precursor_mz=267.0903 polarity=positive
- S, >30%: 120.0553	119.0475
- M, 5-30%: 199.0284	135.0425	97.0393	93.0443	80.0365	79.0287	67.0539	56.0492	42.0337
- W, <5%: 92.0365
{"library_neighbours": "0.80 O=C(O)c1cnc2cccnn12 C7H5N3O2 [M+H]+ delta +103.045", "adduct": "[M+H]+", "formula": "C11H14N4O2S", "fragments": "120.0553 C6H6N3+, 119.0475 C6H5N3+, 42.0337 C2H4N+", "smiles": "O=S(=O)(NC1CC1CC)c1cnc2cccnn12", "instrument": "Orbitrap ID-X", "collision_energy": "NCE 60%"}
